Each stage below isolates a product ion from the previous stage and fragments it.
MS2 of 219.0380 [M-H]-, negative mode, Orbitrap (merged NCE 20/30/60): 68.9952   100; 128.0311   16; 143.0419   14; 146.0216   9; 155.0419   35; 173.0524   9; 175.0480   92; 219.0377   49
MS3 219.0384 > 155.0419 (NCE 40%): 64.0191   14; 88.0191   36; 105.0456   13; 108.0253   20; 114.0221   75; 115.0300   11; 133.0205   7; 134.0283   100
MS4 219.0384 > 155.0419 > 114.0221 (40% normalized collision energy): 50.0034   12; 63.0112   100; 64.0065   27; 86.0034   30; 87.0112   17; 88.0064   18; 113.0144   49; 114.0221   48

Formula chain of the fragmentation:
C8H6F3N2O2- -(CHFO2)-> C7H5F2N2- -(F2H3)-> C7H2N2-
{"formula": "C8H7F3N2O2", "smiles": "O=C(O)CNc1ccc(C(F)(F)F)cn1"}
